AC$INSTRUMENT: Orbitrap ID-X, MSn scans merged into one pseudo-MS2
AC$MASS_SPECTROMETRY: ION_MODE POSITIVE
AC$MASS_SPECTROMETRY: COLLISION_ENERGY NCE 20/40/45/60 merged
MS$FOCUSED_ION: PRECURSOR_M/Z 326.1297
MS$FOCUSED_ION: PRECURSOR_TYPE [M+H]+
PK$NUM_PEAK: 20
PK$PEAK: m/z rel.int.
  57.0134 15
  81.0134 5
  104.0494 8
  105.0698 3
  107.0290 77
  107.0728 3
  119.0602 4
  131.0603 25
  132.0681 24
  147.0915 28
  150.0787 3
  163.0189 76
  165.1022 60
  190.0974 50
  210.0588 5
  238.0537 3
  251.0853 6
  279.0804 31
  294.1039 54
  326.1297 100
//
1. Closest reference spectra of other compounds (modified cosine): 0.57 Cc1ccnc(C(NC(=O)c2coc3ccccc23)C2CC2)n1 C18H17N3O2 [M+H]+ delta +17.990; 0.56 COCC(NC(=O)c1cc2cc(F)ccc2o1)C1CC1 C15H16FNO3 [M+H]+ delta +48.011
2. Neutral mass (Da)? 325.1227
3. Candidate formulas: C11H24N3O4PS (-0.3 ppm), C18H16FN3O2 (-0.7 ppm), C13H17ClFN7 (+1.9 ppm), C11H16FN9S (-2.8 ppm), C12H22Cl2FN5 (-3.7 ppm); 24 CHNOPSFCl formulas within 5 ppm
4. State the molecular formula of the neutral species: C18H16FN3O2
5. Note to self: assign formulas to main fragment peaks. 294.1039 C17H13FN3O+; 190.0974 C10H12N3O+; 163.0189 C9H4FO2+; 147.0915 C9H11N2+; 107.0290 C7H4F+
6. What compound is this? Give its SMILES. CCc1cc(C2CC2)nc(NC(=O)c2cc3cc(F)ccc3o2)n1
7. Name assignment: N-(4-Cyclopropyl-6-ethylpyrimidin-2-yl)-5-fluorobenzofuran-2-carboxamide
